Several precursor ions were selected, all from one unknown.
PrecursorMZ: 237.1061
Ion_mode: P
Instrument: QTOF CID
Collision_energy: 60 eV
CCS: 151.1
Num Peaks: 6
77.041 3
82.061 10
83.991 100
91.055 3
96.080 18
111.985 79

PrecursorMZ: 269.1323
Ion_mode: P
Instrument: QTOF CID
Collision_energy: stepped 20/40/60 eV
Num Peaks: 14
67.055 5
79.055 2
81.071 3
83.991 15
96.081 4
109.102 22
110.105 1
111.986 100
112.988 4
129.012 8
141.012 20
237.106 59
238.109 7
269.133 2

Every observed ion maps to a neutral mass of 268.1250 from 237.1061 as [M+H-CH3OH]+, 268.1250 from 269.1323 as [M+H]+.
Formula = C13H20N2O2S
Fragments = from the [M+H]+ precursor, 237.106 C12H17N2OS+; 141.012 C5H5N2OS+; 111.986 C4H2NOS+; 109.102 C8H13+; 83.991 C3H2NS+
Smiles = CCCC1(COC)CCCN1C(=O)c1cscn1
Name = 4-[2-(methoxymethyl)-2-propylpyrrolidine-1-carbonyl]-1,3-thiazole
